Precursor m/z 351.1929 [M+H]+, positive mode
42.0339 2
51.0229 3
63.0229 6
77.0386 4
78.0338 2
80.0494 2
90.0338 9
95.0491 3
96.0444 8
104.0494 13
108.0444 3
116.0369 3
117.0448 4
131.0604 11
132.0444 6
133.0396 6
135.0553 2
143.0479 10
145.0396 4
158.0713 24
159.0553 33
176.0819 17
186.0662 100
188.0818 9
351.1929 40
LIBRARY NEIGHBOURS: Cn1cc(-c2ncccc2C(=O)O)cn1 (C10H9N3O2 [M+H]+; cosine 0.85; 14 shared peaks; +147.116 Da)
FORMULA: C19H22N6O
PRECURSOR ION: C19H23N6O+
SMILES: Cn1cc(-c2ncccc2C(=O)N2CCC(c3ccnn3C)CC2)cn1
NAME: 2-(1-methyl-1H-pyrazol-4-yl)-3-[4-(1-methyl-1H-pyrazol-5-yl)piperidine-1-carbonyl]pyridine
INSTRUMENT: Orbitrap ID-X, MSn scans merged into one pseudo-MS2
COLLISION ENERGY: merged NCE 20/30/40/45/60
